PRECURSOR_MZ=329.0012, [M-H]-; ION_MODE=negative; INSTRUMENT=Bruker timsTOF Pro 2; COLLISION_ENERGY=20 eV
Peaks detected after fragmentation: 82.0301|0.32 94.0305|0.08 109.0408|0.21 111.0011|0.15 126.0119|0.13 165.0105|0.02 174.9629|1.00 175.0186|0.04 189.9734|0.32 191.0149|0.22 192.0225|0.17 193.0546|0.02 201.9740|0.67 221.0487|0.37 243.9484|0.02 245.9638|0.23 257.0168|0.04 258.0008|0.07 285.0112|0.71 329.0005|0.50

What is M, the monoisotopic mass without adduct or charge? 330.0077. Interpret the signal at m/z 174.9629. C6H4ClO2S-. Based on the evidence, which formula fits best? C12H11ClN2O5S. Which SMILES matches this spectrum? Cc1cc(CNS(=O)(=O)c2cc(Cl)cc(C(=O)O)c2)no1.
